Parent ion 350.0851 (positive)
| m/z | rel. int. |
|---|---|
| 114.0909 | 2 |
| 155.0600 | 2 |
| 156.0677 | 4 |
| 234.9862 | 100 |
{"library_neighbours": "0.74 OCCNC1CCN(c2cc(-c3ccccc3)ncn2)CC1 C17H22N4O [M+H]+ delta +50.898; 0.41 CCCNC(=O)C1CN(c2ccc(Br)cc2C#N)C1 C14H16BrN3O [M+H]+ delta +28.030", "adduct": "[M+H]+", "formula": "C16H20BrN3O", "fragments": "234.9862 C10H8BrN2+, 156.0677 C10H8N2+", "groups": "alcohol; tertiary amine; benzene ring; pyrrolidine; pyrazole; aryl bromide", "smiles": "CCC1CN(Cc2cnn(-c3ccc(Br)cc3)c2)CC1O", "instrument": "Orbitrap ID-X", "collision_energy": "30% (normalized)"}
